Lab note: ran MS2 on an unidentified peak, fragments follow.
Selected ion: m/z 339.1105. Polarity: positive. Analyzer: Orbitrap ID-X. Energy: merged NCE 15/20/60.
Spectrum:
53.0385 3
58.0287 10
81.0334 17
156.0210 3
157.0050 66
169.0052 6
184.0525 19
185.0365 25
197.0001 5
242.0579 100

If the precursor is [M+H]+, then M = 339.1105 - 1.0073 = 338.1032 Da.
Formula: C16H19ClN2O4, -0.3 ppm, RDBE 8 (one of 40 candidates at 5 ppm).
Peak-by-peak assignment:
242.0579 C11H13ClNO3+, loss of C5H7NO
197.0001 C9H6ClO3+, loss of C7H14N2O
185.0365 C9H10ClO2+, loss of C7H10N2O2
184.0525 C9H11ClNO+, loss of C7H9NO3
169.0052 C8H6ClO2+, loss of C8H14N2O2
81.0334 C5H5O+, loss of C11H15ClN2O3
58.0287 C2H4NO+, loss of C14H16ClNO3
Suggested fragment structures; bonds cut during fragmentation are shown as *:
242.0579 *Cc1cc(Cl)c(OCC(N)=O)c(OCC)c1
184.0525 *NCc1cc(Cl)c(*)c(OCC)c1
169.0052 *Oc1c(Cl)cc(*)cc1OCC
81.0334 *Cc1ccco1
This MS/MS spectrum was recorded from CCOc1cc(CNCc2ccco2)cc(Cl)c1OCC(N)=O, which has the formula C16H19ClN2O4.
